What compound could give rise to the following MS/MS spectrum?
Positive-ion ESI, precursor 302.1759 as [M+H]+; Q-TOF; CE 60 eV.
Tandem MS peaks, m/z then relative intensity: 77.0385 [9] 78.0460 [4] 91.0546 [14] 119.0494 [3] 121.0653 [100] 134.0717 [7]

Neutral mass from [M+H]+: 302.1759 - 1.0073 = 301.1686 Da.
Of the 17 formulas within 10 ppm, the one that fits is C18H23NO3 (+2.8 ppm, RDBE 8).
With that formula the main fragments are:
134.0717 C9H10O+, loss of C9H14NO2
121.0653 C8H9O+, loss of C10H15NO2
119.0494 C8H7O+, loss of C10H17NO2
91.0546 C7H7+, loss of C11H17NO3
78.0460 C6H6+, loss of C12H18NO3
77.0385 C6H5+, loss of C12H19NO3; phenyl
Spectrum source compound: COc1ccc(C2(C(=O)N3CCC34COC4)CCCC2)cc1, C18H23NO3.
